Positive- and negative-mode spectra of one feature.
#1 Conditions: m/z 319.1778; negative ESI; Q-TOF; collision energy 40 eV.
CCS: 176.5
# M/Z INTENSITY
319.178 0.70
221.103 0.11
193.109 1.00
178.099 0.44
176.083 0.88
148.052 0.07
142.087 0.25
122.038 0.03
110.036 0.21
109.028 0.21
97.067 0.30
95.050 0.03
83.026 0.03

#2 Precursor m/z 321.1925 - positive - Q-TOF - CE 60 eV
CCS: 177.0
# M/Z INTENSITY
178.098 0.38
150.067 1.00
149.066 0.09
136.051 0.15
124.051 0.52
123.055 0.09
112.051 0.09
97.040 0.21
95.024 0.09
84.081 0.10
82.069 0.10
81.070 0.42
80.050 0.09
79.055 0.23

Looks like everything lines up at 320.1851 from 319.1778 as [M-H]-, 320.1852 from 321.1925 as [M+H]+ neutral.
Question: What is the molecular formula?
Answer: C16H24N4O3
Question: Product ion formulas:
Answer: from the [M-H]- precursor, 193.109 C9H13N4O-, 178.099 C9H12N3O-, 176.083 C9H10N3O-, 142.087 C7H12NO2-, 97.067 C6H9O-
Question: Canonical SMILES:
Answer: C1C(NC(=O)C2(O)CCCCC2)CCCN1c1ncc[nH]c1=O
